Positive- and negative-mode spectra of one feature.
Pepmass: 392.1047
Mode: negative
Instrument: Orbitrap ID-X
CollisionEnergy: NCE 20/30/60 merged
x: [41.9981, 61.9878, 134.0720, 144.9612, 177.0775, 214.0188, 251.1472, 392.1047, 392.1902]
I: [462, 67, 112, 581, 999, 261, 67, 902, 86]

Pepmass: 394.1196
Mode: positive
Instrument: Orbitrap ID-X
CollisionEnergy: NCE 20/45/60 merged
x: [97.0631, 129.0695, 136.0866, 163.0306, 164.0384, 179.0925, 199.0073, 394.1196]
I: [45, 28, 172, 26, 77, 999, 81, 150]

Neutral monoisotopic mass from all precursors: 393.1120 from 392.1047 as [M-H]-, 393.1123 from 394.1196 as [M+H]+.
Question: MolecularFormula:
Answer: C18H21Cl2N5O
Question: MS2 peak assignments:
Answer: from the [M+H]+ precursor, 199.0073 C10H9Cl2+, 179.0925 C8H11N4O+, 164.0384 C10H9Cl+, 136.0866 C7H10N3+, 97.0631 C4H7N3+
Question: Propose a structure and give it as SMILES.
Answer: Cc1nc2n(n1)CC(NC(=O)N1CCCC1c1ccc(Cl)c(Cl)c1)CC2
